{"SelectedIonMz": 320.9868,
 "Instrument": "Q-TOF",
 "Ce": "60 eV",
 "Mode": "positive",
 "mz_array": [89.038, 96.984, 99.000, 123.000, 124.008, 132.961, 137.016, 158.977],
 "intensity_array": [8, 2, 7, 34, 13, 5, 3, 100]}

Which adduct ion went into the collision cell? [M+H]+
Q: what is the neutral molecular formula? C11H10Cl2N2O3S
Propose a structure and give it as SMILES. Cc1noc(CS(=O)(=O)Cc2c(Cl)cccc2Cl)n1
